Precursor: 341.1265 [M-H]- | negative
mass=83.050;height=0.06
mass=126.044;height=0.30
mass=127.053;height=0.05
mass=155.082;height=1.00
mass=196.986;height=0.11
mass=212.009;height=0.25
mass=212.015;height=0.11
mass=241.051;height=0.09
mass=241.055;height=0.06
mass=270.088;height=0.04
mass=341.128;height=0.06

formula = C16H23ClN2O4
name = 2-[1-(3-chloro-4-ethoxy-5-methoxyphenyl)-N-ethylformamido]-N-ethylacetamide
smiles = CCNC(=O)CN(CC)C(=O)c1cc(Cl)c(OCC)c(OC)c1
instrument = Bruker timsTOF Pro 2
collision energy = stepped 20/40/60 eV
ccs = 182.2
